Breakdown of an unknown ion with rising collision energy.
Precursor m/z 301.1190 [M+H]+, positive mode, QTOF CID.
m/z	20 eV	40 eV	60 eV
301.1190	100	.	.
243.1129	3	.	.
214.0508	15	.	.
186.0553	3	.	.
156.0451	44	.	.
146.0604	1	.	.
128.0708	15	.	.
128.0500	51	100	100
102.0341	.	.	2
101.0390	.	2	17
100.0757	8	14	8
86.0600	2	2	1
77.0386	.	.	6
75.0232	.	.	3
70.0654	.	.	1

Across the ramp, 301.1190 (C16H17N2O4+) is the base peak at the low end and 128.0500 (C9H6N+) at the high end.
{"fragments": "214.0508 C12H8NO3+; 156.0451 C10H6NO+; 128.0708 C6H10NO2+; 128.0500 C9H6N+; 100.0757 C5H10NO+", "formula": "C16H16N2O4", "smiles": "O=C(OCC(=O)N1CCOCC1)c1ccc2ccccc2n1"}
